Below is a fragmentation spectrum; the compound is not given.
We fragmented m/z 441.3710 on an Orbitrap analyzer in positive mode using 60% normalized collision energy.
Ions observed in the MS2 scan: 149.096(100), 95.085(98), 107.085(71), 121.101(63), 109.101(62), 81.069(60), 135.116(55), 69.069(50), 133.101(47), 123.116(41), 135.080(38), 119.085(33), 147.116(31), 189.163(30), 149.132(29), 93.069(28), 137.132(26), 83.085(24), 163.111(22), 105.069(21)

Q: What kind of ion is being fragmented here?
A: [M+H]+
Q: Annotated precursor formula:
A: C30H49O2+
Q: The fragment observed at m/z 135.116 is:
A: C10H15+
Q: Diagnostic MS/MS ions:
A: 69.069 = prenyl cation
Q: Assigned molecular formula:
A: C30H48O2
Q: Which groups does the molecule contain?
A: ketone, alcohol
Q: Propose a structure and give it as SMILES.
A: CC1(C)C(O)CCC2(C)C1CCC1(C)C2C(=O)C=C2C3C(C)C(C)CCC3(C)CCC21C
Q: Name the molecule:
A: neoilexonol
Q: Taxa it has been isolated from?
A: Ilex goshiensis, Ilex buergeri
